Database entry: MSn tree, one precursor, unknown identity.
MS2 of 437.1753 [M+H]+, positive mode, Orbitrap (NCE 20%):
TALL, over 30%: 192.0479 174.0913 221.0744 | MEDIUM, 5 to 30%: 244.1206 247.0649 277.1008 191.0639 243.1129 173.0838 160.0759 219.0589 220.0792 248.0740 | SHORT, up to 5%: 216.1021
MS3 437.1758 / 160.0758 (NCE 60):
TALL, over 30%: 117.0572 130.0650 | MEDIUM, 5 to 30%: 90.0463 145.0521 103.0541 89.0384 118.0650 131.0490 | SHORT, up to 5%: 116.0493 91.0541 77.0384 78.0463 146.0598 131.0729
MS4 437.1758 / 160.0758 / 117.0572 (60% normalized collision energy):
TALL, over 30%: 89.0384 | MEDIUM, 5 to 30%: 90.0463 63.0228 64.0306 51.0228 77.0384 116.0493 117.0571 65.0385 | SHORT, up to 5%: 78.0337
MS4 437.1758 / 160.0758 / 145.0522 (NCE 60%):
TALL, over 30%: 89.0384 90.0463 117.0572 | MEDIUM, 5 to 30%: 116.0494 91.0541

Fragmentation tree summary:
C22H25N6O2S+, minus C12H15N5OS gives C10H10NO+, minus C2H3O gives C8H7N+
C22H25N6O2S+, minus C12H15N5OS gives C10H10NO+, minus CH3 gives C9H7NO+
Formula	C22H24N6O2S
Class	Organoheterocyclic compounds > Azoles > Tetrazoles
Smiles	COc1ccc2c(CCNC(=O)C(C)Sc3nnnn3-c3cccc(C)c3)c[nH]c2c1
